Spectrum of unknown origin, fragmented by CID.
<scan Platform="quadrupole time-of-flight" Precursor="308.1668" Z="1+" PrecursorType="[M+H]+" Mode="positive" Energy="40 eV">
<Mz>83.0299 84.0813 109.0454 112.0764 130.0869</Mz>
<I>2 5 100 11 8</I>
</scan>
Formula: C17H22FNO3
Smiles: CC(CCc1ccccc1F)C(=O)N1CCC(C(=O)O)CC1
